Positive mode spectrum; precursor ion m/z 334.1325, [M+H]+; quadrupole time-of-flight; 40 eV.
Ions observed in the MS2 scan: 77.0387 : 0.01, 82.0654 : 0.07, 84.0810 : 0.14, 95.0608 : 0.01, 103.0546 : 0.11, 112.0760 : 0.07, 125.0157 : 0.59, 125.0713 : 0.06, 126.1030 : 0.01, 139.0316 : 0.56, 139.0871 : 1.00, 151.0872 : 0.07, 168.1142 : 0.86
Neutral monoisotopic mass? 333.1244. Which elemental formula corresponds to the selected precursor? C17H21ClN3O2+. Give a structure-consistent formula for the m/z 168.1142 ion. C8H14N3O+. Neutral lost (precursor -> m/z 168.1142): C9H7ClO. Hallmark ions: 125.0157 = chlorobenzyl; 84.0810 = tetrahydropyridinium (piperidine type). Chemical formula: C17H20ClN3O2. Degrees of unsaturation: 9. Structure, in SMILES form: o1nc(C)nc1C1CCCN(C(=O)CCc2ccc(Cl)cc2)C1. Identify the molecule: 3-(4-chlorophenyl)-1-[3-(3-methyl-1,2,4-oxadiazol-5-yl)piperidin-1-yl]propan-1-one.
